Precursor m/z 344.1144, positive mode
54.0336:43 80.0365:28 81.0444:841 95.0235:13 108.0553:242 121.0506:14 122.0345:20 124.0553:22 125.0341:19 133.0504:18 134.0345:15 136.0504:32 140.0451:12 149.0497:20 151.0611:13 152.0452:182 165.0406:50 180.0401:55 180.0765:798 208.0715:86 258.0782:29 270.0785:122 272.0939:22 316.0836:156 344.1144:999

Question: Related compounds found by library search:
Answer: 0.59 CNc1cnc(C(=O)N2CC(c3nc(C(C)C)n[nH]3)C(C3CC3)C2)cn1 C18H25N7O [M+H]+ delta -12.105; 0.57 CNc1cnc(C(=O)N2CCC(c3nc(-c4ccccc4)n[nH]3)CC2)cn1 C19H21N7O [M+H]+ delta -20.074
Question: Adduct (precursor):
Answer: [M+H]+
Question: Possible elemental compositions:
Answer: C13H20F3NO4S (+1.8 ppm), C12H19F2NO8 (-2.2 ppm), C16H14FN5O3 (-2.8 ppm); 35 CHNOPSFCl formulas within 5 ppm
Question: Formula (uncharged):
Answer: C16H14FN5O3
Question: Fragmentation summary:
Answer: 316.0836 C14H11FN5O3+, 180.0765 C8H10N3O2+, 152.0452 C6H6N3O2+, 108.0553 C5H6N3+, 81.0444 C4H5N2+
Question: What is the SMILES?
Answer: CCOC(=O)CNc1ncncc1-c1nc(-c2ccccc2F)no1
Question: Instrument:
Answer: Orbitrap ID-X
Question: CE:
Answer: stepped or merged NCE 20/30/60
